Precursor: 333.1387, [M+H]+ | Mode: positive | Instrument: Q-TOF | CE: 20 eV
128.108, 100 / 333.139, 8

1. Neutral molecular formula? C16H20N4O2S
2. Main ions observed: 128.108 C7H14NO+
3. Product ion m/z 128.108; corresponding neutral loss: C9H7N3OS
4. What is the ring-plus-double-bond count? 9
5. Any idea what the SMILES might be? COC1CCCN(Cc2nnc(C(=O)Nc3ccccc3)s2)C1
